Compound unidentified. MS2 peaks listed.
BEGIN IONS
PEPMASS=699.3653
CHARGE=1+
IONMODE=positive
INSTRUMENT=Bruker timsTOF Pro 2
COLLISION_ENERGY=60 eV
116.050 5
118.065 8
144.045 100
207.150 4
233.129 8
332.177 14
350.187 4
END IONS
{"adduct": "[2M+H]+", "formula": "C21H23N3O2", "smiles": "C(C)(C)(C)C(=O)Nc1cc(NC(=O)c2cccc3cc[nH]c23)ccc1C"}
